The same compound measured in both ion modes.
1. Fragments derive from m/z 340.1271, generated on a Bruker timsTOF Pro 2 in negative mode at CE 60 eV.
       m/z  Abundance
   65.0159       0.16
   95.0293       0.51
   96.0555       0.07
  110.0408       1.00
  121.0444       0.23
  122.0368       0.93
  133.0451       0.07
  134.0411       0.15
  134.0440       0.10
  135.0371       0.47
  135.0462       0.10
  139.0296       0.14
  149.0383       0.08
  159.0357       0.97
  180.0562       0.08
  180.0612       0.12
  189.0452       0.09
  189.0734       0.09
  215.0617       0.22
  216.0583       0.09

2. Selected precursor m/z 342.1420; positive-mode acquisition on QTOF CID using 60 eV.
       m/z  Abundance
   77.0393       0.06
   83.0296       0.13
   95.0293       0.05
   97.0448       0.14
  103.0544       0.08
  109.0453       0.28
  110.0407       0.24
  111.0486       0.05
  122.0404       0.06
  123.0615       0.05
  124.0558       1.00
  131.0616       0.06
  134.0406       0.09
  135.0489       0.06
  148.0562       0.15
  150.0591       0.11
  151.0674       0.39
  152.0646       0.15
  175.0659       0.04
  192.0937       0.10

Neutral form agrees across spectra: 341.1344 from 340.1271 as [M-H]-, 341.1347 from 342.1420 as [M+H]+.
Formula	C19H17F2N3O
Fragments	from the [M+H]+ precursor, 148.0562 C9H7FN+, 109.0453 C7H6F+, 103.0544 C8H7+, 97.0448 C6H6F+, 95.0293 C6H4F+
Smiles	C(=O)(CCc1ccc(F)cc1)Nc1cc(C)nn1-c1ccc(F)cc1
